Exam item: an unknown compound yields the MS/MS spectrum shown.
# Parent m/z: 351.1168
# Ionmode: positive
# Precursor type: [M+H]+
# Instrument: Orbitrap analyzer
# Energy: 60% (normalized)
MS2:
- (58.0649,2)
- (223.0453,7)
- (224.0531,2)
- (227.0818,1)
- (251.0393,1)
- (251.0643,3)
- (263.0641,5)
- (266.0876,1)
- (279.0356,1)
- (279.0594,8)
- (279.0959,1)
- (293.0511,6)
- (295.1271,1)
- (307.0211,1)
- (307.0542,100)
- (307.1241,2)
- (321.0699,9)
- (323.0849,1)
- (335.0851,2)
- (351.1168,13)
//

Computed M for [M+H]+: 351.1168 - 1.0073 = 350.1095
51 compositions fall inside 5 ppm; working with C20H18N2O2S (+1.8 ppm; RDBE 13).
Main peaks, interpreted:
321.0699 C18H13N2O2S+, loss of C2H6
307.0542 C17H11N2O2S+, loss of C3H8
279.0594 C16H11N2OS+, loss of C4H8O
263.0641 C16H11N2S+, loss of C4H8O2
251.0643 C15H11N2S+, loss of C5H8O2
Assigned: Coumarin 6 / C20H18N2O2S / CCN(CC)c1ccc2cc(-c3nc4ccccc4s3)c(=O)oc2c1
Natural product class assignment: Shikimates and Phenylpropanoids > Coumarins > Simple coumarins
What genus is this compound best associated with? Ferula
